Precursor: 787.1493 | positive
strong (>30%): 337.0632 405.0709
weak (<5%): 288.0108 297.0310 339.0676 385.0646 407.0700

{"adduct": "[2M+Na]+", "formula": "C17H16F2N2O4S", "instrument": "Bruker timsTOF Pro 2", "collision_energy": "60 eV", "ccs": "260.9"}
